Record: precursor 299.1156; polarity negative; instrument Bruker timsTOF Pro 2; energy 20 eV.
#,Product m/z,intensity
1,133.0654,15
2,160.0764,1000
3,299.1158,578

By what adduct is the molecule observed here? [M-H]-
Formulas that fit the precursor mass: C15H16N4O3 (+2.1 ppm), C11H21FO8 (+2.8 ppm), C11H20F3N2O2P (+4.8 ppm), C10H16F4N4O2 (+6.5 ppm), C12H26ClO4P (-9.5 ppm); 36 CHNOPSFCl formulas within 10 ppm
Determine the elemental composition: C15H16N4O3
Ion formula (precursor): C15H15N4O3-
What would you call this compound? 4-{cyclopropyl[(1-methyl-1H-1,2,3-triazol-4-yl)methyl]carbamoyl}benzoic acid
Structure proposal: Cn1cc(CN(C(=O)c2ccc(C(=O)O)cc2)C2CC2)nn1
